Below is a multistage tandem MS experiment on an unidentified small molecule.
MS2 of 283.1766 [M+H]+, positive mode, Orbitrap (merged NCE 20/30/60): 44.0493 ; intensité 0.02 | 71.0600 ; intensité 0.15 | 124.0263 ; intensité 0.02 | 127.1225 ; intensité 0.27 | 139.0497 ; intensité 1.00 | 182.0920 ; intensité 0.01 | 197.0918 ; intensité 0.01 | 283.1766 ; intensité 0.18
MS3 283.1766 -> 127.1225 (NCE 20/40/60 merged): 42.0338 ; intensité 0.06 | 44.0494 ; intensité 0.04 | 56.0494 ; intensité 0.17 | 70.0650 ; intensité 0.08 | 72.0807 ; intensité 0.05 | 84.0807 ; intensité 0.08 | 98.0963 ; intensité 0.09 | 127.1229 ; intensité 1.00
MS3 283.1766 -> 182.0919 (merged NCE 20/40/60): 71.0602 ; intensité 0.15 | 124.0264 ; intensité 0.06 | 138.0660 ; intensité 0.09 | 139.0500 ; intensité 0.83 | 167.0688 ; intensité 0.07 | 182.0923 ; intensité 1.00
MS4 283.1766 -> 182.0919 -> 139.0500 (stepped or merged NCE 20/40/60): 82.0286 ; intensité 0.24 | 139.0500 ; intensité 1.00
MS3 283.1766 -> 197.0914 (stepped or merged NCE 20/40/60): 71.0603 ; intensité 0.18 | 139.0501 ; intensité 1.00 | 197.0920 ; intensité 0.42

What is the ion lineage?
C13H23N4O3+ -(C6H8N2O3)-> C7H15N2+
C13H23N4O3+ -(C5H11NO)-> C8H12N3O2+ -(C2H5N)-> C6H7N2O2+
Which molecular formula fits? C13H22N4O3
Any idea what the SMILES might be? COc1nn(C)cc1C(=O)N1CCN(CC(C)O)CC1
